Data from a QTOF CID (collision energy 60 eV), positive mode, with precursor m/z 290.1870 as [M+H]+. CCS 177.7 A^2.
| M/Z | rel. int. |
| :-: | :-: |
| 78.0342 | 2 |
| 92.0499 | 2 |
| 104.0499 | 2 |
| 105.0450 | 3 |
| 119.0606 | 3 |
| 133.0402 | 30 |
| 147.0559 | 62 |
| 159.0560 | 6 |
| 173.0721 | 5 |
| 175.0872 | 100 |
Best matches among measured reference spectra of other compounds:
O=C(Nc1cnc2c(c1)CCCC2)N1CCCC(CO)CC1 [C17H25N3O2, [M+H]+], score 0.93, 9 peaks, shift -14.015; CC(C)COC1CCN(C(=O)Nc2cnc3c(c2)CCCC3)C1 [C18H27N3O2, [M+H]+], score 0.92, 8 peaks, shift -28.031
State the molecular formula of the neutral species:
C16H23N3O2
Name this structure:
(3S)-3-ethoxy-N-(5,6,7,8-tetrahydroquinolin-3-yl)pyrrolidine-1-carboxamide
Give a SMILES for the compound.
CCOC1CCN(C(=O)Nc2cnc3c(c2)CCCC3)C1
